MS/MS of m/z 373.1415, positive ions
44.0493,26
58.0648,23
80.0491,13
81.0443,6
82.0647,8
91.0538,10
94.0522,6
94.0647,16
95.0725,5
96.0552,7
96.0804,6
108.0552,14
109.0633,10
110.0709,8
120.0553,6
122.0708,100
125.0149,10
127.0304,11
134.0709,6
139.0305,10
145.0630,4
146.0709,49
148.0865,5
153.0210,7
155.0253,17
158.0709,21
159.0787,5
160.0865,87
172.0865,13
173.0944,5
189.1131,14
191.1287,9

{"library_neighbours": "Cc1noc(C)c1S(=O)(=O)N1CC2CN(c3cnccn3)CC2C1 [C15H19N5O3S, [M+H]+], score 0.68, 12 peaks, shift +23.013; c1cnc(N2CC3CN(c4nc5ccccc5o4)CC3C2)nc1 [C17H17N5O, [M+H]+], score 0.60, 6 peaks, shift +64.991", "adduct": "[M+H]+", "candidate_formulas": "C19H21ClN4O2 (-2.9 ppm), C14H23F3N2O4S (+3.1 ppm), C19H26ClFO2S (+4.3 ppm); 57 CHNOPSFCl formulas within 5 ppm", "formula": "C19H21ClN4O2", "precursor_ion": "C19H22ClN4O2+", "smiles": "Cc1cc(OCC(=O)N2CC3CN(c4ncccn4)CC3C2)ccc1Cl", "instrument": "Orbitrap ID-X", "collision_energy": "NCE 60%"}
